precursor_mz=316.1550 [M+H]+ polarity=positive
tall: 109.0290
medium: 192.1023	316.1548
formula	C18H21NO4
fragments	192.1023 C11H14NO2+, 109.0290 C6H5O2+
smiles	COc1ccc(OC2CCN(C(=O)c3ccoc3C)CC2)cc1
name	4-(4-methoxyphenoxy)-1-(2-methylfuran-3-carbonyl)piperidine
instrument	Bruker timsTOF Pro 2
collision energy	20/40/60 eV combined
ccs	179.8
